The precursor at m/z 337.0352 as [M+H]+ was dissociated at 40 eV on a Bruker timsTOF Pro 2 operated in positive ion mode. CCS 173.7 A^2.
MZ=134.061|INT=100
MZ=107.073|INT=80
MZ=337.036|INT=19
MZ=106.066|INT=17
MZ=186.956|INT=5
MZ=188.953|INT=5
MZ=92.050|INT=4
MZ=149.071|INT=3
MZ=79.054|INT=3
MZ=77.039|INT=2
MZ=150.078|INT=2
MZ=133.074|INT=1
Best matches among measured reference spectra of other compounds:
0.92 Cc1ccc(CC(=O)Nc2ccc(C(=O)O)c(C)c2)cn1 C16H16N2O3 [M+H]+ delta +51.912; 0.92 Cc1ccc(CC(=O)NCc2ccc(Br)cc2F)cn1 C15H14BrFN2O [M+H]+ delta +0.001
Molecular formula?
C15H14BrFN2O
Write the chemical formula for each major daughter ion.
186.956 C7H5BrF+; 149.071 C8H9N2O+; 134.061 C8H8NO+; 107.073 C7H9N+
Propose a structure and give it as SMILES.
Cc1ccc(CC(=O)NCc2cc(F)ccc2Br)cn1
